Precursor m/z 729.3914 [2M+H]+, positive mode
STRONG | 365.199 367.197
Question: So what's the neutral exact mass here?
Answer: 364.1918
Question: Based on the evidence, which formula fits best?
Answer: C20H29ClN2O2
Question: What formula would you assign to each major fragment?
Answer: 365.199 C20H30ClN2O2+
Question: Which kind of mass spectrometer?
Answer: Bruker timsTOF Pro 2
Question: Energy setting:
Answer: 20 eV
Question: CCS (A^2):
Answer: 271.0
